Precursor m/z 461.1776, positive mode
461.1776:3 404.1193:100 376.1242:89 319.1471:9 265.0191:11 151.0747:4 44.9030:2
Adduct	[M+H]+
Candidate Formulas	C23H29ClN4O2S (+0.8 ppm), C14H25N10O6P (+1.5 ppm), C12H27F2N10O3PS (+2.0 ppm), C13H21F5N10O3 (-3.3 ppm), C15H34Cl2N8S2 (-4.7 ppm); 131 CHNOPSFCl formulas within 5 ppm
Formula	C23H29ClN4O2S
Fragments	404.1193 C20H23ClN3O2S+; 376.1242 C19H23ClN3OS+; 265.0191 C12H10ClN2OS+
Smiles	O=C(NC(CC1CCCC1)C(=O)NC1CC1)c1ccc(CNc2cc(Cl)cnc2C)s1
Instrument	Orbitrap ID-X
Collision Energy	NCE 20
